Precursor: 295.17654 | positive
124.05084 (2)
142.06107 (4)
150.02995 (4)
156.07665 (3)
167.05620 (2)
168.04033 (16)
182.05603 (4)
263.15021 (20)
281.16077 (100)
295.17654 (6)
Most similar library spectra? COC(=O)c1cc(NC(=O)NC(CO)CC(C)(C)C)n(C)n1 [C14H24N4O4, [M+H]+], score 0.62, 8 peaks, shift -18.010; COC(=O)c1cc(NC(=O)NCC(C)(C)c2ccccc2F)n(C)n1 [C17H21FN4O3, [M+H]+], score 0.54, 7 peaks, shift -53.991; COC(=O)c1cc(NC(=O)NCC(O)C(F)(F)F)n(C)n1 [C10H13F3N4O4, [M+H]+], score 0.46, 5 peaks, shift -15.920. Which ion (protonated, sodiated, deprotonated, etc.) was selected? [M+H]+. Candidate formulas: C14H22N4O3 (+0.2 ppm), C14H30O2S2 (+1.8 ppm), C11H23FN4O4 (-3.6 ppm), C13H26O7 (+4.8 ppm); 7 CHNOPSFCl formulas within 5 ppm. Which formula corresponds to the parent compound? C14H22N4O3. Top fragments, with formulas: 281.16077 C13H21N4O3+, 263.15021 C13H19N4O2+, 168.04033 C6H6N3O3+. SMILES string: COC(=O)c1cc(NC(=O)NCC2(C(C)C)CC2)n(C)n1. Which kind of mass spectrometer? Orbitrap ID-X. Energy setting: NCE 20%.
